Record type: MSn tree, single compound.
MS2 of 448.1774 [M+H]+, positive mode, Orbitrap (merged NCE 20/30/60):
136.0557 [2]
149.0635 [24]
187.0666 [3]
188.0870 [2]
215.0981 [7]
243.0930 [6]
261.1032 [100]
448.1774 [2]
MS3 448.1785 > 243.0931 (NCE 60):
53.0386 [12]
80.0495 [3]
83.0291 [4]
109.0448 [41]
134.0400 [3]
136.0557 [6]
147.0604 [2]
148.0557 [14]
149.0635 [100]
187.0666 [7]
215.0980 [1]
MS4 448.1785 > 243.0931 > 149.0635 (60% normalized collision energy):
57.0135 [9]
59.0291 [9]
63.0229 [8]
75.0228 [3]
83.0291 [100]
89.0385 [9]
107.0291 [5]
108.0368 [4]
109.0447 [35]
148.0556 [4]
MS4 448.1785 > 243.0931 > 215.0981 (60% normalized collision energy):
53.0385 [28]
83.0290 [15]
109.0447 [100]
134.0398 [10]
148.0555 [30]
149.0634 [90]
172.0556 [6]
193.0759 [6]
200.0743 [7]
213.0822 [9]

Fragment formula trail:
C24H23FN5O3+ -(C10H11N3O2)-> C14H12FN2O+ -(CO)-> C13H12FN2+
Question: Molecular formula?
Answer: C24H22FN5O3
Question: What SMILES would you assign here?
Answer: Cc1ccc(-n2nc(C(=O)Nc3cccc(C4(C)NC(=O)NC4=O)c3)c3c2CCC3)c(F)c1
